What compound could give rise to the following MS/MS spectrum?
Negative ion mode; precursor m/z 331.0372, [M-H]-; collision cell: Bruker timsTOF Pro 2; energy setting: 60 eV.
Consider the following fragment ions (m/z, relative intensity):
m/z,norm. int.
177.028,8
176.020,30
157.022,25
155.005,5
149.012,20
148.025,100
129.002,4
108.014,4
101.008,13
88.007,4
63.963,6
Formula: C13H11F3N2O3S
Smiles: O=S(=O)(Cc1ccccc1)Nc1cc(C(F)(F)F)c[nH]c1=O
